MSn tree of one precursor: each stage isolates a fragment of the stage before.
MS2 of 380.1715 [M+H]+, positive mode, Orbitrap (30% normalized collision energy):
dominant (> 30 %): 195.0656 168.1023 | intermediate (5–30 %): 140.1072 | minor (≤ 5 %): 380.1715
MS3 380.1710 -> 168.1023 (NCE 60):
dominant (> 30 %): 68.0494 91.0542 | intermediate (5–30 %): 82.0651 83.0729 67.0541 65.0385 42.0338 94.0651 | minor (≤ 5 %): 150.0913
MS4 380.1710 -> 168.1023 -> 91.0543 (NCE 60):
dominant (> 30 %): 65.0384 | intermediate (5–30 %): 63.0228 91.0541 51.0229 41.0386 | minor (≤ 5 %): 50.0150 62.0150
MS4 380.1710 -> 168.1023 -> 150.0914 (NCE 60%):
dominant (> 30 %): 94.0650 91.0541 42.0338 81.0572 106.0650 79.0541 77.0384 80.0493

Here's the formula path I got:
C19H26NO7+ -(C10H12O5)-> C9H14NO2+ -(C2H7NO2)-> C7H7+
C19H26NO7+ -(C10H12O5)-> C9H14NO2+ -(H2O)-> C9H12NO+
Formula: C19H25NO7
Smiles: COc1cc(C(=O)OC2(C(=O)O)CC3CCC(C2)N3C)cc(OC)c1OC
